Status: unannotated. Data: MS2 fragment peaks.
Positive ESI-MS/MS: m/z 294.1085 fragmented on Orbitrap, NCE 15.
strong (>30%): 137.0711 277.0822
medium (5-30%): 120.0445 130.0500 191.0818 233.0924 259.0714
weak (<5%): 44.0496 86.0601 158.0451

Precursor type [M+H]+; M(neutral) = 294.1085 - 1.0073 = 293.1012 Da.
5 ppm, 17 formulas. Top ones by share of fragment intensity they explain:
C9H11F4N7 +0.1 ppm, 47%
C13H15N3O5 +0.2 ppm, 95%
C12H21FNO2PS -0.8 ppm, 65%
C11H17F2N3O2S +0.9 ppm, 95%
C19H13F2N -1.3 ppm, 47%
Tie-break: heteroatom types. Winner C13H15N3O5 (+0.2 ppm, RDBE 8); runner-up C11H17F2N3O2S needs more element kinds.
Fragment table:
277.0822 C13H13N2O5+, loss of ammonia (H3N)
259.0714 C13H11N2O4+, loss of H5NO
233.0924 C12H13N2O3+, loss of CH3NO2
191.0818 C10H11N2O2+, loss of C3H5NO3
137.0711 C7H9N2O+, loss of C6H7NO4
130.0500 C5H8NO3+, loss of C8H8N2O2
120.0445 C7H6NO+, loss of C6H10N2O4
Possible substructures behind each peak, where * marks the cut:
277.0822 *C(=O)c1ccccc1NC(=O)C(C)NC(=O)CC(=O)O
259.0714 *C(=O)CC(=O)NC(C)C(=O)Nc1ccccc1C(*)=O
191.0818 *C(C)C(=O)Nc1ccccc1C(N)=O
137.0711 *Nc1ccccc1C(N)=O
Which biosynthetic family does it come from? Alkaloids / Anthranilic acid alkaloids
Our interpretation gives 3-[[1-(2-carbamoylanilino)-1-oxopropan-2-yl]amino]-3-oxopropanoic acid (C13H15N3O5): CC(NC(=O)CC(=O)O)C(=O)Nc1ccccc1C(N)=O
